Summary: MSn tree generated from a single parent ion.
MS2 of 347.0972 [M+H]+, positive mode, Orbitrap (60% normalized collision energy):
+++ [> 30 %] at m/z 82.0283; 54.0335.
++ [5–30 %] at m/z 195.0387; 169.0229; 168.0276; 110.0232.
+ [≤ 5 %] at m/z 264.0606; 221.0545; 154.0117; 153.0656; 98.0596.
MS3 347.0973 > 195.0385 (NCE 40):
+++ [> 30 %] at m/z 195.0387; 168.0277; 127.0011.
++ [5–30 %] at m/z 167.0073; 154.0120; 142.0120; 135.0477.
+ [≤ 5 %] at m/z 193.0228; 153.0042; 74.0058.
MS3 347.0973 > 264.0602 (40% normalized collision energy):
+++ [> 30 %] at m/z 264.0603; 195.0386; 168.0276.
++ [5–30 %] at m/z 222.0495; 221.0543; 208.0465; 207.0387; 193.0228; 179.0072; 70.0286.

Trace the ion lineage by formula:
C16H16FN4O2S+ -(C7H8N2O2)-> C9H8FN2S+
C16H16FN4O2S+ -(C4H5NO)-> C12H11FN3OS+
State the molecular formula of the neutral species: C16H15FN4O2S. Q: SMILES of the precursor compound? N1(c2nc3ccc(F)cc3s2)CCN(C(=O)c2cc(C)on2)CC1.
